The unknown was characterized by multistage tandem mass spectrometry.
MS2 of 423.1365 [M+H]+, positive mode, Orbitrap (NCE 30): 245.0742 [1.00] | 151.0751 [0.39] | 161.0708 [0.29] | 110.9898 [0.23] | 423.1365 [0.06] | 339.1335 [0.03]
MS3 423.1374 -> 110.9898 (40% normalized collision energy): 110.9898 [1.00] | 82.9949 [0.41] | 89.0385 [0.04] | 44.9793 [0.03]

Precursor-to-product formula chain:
C23H23N2O4S+ -(C18H20N2O3)-> C5H3OS+
1. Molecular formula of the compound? C23H22N2O4S
2. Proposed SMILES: O(C)c1ccc(CC(=O)Nc2ccc3c(c2)N(C(=O)c2cccs2)CC3)cc1OC
